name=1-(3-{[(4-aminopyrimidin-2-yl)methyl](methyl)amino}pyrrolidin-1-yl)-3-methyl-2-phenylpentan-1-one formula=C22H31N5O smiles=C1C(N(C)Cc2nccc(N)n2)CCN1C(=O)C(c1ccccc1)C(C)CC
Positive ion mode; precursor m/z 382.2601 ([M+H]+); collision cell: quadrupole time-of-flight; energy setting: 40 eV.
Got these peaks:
strong (>30%): 91.0544 [C7H7+] 105.0703 139.0985 [C6H11N4+] 208.1564 [C10H18N5+] 244.1704 [C16H22NO+]
medium (5-30%): 70.0655 [C4H8N+] 96.0560 [C4H6N3+] 110.0718 [C5H8N3+] 137.0829 [C6H9N4+] 138.0902 [C8H12NO+] 147.1172 [C11H15+] 163.0983 [C8H11N4+] 180.1251 [C8H14N5+] 187.0999 [C10H11N4+] 191.1300 [C10H15N4+] 382.2604 [C22H32N5O+]
